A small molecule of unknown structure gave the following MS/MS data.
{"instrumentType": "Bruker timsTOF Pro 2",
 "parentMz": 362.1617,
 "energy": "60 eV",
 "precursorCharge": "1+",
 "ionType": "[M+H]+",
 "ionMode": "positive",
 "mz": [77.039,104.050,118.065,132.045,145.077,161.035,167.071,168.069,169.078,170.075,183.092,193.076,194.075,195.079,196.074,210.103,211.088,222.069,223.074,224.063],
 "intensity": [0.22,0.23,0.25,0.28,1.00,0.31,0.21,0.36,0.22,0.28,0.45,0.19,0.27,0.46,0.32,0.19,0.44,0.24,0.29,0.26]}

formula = C20H19N5O2
rdbe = 14
smiles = Cc1ncn(Cc2cccc(NC(=O)c3cc(-c4ccco4)[nH]n3)c2)c1C
